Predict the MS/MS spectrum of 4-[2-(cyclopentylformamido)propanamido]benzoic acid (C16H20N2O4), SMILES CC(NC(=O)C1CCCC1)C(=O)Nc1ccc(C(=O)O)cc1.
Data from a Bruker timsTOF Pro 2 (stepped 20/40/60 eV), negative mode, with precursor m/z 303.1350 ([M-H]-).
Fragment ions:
92.051 100
136.041 86
166.087 3
207.078 6
303.135 35
CCS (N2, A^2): 179.8
